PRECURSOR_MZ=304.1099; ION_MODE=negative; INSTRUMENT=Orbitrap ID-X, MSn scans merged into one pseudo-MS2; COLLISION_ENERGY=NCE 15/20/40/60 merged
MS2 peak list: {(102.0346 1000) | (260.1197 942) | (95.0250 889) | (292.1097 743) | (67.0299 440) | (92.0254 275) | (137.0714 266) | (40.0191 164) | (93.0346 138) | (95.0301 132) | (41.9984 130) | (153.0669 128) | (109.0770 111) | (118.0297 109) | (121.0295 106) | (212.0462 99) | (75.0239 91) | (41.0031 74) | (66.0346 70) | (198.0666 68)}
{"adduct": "[M-H]-", "formula": "C15H16FN3O3", "smiles": "CC(C)n1ccc(C(=O)NC(C(=O)O)c2ccccc2F)n1"}
